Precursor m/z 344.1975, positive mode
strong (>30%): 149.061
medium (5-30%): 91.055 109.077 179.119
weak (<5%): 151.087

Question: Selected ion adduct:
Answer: [M+H]+
Question: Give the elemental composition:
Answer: C19H25N3O3
Question: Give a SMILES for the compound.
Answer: CCn1cc(C2OCCCC2NC(=O)c2ccc(C)cc2OC)cn1
Question: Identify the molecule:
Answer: rac-N-[(2R,3S)-2-(1-ethyl-1H-pyrazol-4-yl)oxan-3-yl]-2-methoxy-4-methylbenzamide
Question: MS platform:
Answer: Bruker timsTOF Pro 2
Question: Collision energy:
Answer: 40 eV
Question: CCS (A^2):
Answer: 186.1
